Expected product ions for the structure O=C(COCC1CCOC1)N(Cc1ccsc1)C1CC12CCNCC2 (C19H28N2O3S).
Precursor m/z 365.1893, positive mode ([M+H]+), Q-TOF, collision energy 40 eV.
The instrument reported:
High, >30%: [97.0110]
Mid, 5-30%: [108.0812, 110.0970, 365.1900]
Low, <5%: [83.0493]
